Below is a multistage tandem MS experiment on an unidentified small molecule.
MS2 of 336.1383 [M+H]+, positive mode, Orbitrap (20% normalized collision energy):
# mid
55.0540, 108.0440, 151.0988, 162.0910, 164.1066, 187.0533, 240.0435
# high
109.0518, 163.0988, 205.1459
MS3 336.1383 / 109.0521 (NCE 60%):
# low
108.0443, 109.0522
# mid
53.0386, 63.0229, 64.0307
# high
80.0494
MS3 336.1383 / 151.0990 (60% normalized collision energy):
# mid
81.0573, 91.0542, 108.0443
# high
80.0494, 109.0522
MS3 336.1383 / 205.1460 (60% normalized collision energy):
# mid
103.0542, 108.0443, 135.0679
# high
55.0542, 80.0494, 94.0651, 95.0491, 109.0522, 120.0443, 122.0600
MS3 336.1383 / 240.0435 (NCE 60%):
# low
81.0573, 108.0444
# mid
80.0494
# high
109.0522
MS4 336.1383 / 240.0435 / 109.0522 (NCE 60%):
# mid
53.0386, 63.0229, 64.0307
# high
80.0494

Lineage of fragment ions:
C16H22N3O3S+, minus C10H15N2O2S gives C6H7NO+
C16H22N3O3S+, minus C7H9N2O2S gives C9H13NO+
C16H22N3O3S+, minus C7H12 gives C9H10N3O3S+, minus C3H3N2O2S gives C6H7NO+
{"formula": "C16H21N3O3S", "smiles": "CC(C)Oc1ccccc1NS(=O)(=O)c1ccnn1C1CCC1"}
